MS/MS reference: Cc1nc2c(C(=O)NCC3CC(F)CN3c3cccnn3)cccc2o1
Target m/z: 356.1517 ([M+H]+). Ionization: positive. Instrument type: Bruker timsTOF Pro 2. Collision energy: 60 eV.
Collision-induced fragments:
+ ≤ 5 % at m/z 80.051 120.056 133.077 134.072.
++ 5–30 % at m/z 91.019 104.050 106.029 180.094.
+++ > 30 % at m/z 132.046 160.040 160.088.
